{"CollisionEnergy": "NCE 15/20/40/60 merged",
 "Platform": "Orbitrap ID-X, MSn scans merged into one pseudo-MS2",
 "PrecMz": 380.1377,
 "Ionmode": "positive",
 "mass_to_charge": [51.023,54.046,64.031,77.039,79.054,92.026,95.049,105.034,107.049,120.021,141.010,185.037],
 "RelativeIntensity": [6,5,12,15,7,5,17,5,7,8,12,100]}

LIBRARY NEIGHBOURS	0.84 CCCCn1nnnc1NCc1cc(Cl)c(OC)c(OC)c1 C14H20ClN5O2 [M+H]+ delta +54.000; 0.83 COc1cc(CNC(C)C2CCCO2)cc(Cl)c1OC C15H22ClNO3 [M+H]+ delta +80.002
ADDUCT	[M+H]+
CANDIDATE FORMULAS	C18H22ClN3O4 (+1.4 ppm), C21H21ClF3N (-2.7 ppm), C15H29Cl2F2NOS (-2.8 ppm); 54 CHNOPSFCl formulas within 5 ppm
FORMULA	C18H22ClN3O4
SMILES	COc1cc(CNC(=O)c2n[nH]c3c2CC(C)OC3C)cc(Cl)c1OC
